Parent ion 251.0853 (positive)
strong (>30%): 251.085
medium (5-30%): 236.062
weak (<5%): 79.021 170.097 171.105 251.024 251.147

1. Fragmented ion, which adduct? [M+H]+
2. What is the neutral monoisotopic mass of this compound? 250.0776
3. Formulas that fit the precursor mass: C10H8F2N6 (+0.7 ppm), C12H14N2O2S (+1.7 ppm), C11H16ClFO3 (+3.3 ppm), C7H9F3N6O (-3.9 ppm), C9H12F6O (-4.8 ppm); 11 CHNOPSFCl formulas within 5 ppm
4. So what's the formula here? C12H14N2O2S
5. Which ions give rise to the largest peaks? 236.062 C11H12N2O2S+
6. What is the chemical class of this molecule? Naphthalenes / Naphthalene sulfonic acids and derivatives
7. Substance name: Dansylamide
8. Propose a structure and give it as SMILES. c1cc(S(N)(=O)=O)c2cccc(N(C)C)c2c1
9. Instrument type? Orbitrap ID-X
10. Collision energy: NCE 20%
